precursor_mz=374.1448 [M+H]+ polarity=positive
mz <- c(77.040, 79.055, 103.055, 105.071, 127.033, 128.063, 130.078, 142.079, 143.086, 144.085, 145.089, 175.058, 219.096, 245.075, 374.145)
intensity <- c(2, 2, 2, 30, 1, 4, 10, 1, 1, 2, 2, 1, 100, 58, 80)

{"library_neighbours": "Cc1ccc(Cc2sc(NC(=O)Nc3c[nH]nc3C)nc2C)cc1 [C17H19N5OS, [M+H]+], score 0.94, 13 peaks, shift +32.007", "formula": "C18H20FN5OS", "fragments": "245.075 C13H13N2OS+; 130.078 C5H9FN3+; 128.063 C5H7FN3+", "smiles": "Cc1cccc(Cc2sc(NC(=O)Nc3cnn(CCF)c3)nc2C)c1", "instrument": "Bruker timsTOF Pro 2", "collision_energy": "stepped 20/40/60 eV", "ccs": "193.3"}
